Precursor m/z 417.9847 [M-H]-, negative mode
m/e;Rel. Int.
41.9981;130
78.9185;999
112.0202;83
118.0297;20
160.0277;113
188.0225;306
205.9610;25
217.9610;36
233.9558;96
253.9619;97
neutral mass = 418.9917
formula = C17H11BrFN3O4
diagnostic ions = 78.9185 = bromide; 41.9981 = cyanate
class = Benzenoids > Benzene and substituted derivatives > Halobenzenes
smiles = O=C1CC2(C(=O)N1)C(=O)N(Cc1ccc(Br)cc1F)C(=O)c1cccn12
name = Ranirestat
instrument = Orbitrap ID-X
collision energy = NCE 60
